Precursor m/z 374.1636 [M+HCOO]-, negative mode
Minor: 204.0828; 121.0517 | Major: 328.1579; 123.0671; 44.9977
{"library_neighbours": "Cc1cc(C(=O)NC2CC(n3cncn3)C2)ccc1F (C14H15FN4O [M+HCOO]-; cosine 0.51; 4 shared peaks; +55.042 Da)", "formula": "C17H20FN5O", "precursor_ion": "C18H21FN5O3-", "fragments": "328.1579 C17H19FN5O-, 123.0671 C5H7N4-", "smiles": "O=C(NCC1(Cc2ccc(F)cc2)CC1)N1CCn2ncnc2C1", "instrument": "Orbitrap ID-X", "collision_energy": "20% (normalized)"}
